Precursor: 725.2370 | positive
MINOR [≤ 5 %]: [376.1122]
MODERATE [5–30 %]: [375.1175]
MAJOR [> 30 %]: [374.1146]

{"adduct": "[2M+Na]+", "formula": "C18H22ClNO4", "instrument": "Bruker timsTOF Pro 2", "collision_energy": "stepped 20/40/60 eV", "ccs": "255.8"}
